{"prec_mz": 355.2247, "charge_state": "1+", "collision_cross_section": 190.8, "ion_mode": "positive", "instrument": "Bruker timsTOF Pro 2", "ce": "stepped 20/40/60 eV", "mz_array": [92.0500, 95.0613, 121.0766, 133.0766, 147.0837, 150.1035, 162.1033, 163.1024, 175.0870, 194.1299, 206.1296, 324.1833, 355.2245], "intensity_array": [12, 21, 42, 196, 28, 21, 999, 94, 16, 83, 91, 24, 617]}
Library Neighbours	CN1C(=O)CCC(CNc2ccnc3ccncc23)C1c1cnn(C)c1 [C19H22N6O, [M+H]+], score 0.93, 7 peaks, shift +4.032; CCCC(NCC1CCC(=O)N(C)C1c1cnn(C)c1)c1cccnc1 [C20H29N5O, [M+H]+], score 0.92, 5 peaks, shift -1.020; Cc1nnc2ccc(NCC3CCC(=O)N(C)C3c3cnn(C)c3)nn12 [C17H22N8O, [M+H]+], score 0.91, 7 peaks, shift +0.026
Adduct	[M+H]+
Formula	C19H26N6O
Groups	lactam; pyrazole; pyrimidine
Smiles	n1(C)cc(C2C(CNc3cc(C)nc(C4CC4)n3)CCC(=O)N2C)cn1
